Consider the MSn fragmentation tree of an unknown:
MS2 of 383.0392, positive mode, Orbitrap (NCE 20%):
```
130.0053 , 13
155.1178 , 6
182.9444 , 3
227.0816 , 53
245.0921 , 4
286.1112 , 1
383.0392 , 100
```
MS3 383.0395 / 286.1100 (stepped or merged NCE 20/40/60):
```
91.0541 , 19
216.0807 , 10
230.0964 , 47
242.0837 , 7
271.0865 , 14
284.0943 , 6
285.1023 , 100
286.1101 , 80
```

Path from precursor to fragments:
C19H16BrN2O2+, minus BrH2O gives C19H14N2O+
What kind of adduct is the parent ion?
[M+H]+
Molecular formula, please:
C19H15BrN2O2
Output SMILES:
c1(C(=O)c2cccc(Br)c2)cn(-c2cccc(C)c2)nc1C(C)=O
